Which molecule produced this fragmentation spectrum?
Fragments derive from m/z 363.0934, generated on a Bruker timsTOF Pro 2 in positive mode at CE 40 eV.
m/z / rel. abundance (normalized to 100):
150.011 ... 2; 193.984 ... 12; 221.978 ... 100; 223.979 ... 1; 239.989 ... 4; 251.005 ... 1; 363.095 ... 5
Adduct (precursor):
[M+H]+
Formula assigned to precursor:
C18H20ClN2O2S+
Assign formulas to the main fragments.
221.978 C10H5ClNOS+; 193.984 C9H5ClNS+
Formula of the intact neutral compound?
C18H19ClN2O2S
Hydrogen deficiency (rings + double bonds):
10
What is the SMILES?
O1CCCC2(CCN(C(=O)c3csc(-c4ccccc4Cl)n3)C2)C1
